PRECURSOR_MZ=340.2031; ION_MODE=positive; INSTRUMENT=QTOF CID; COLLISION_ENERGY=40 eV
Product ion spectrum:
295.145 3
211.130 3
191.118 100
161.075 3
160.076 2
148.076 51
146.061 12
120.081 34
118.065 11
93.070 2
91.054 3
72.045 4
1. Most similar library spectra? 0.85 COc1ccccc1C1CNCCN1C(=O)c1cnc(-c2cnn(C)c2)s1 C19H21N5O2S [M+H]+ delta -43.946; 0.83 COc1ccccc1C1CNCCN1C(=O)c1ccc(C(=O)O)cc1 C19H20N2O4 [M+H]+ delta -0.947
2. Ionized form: [M+H]+
3. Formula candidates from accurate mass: C14H31Cl2N5 (+0.5 ppm), C18H30NO3P (-1.5 ppm), C14H27F2N3O4 (-3.4 ppm), C20H25N3O2 (+3.4 ppm), C17H26F5N (-8.0 ppm); 28 CHNOPSFCl formulas within 10 ppm
4. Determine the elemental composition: C20H25N3O2
5. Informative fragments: 91.054 = benzyl/tropylium
6. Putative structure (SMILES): C(C)c1ccccc1NC(=O)CNc1cc(C(=O)N(C)C)ccc1C
